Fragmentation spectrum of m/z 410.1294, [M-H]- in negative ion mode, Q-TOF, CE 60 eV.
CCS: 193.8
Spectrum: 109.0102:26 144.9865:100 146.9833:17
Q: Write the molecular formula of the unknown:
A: C19H23ClFN3O4
Q: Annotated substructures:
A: amide; benzene ring; aryl fluoride; aryl chloride
Q: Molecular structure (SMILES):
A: CC(Oc1ccc(F)cc1Cl)C(=O)NC1(c2nc(C(C)C)no2)CCOCC1
